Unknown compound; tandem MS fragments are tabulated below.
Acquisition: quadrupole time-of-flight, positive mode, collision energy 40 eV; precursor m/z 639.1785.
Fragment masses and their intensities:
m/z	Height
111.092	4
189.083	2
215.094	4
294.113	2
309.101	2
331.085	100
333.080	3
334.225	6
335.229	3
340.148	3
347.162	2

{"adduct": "[2M+Na]+", "formula": "C13H16N4O3S", "smiles": "n1c(CNC(=O)c2ccn(C(C)C)n2)sc(C(=O)O)c1C"}
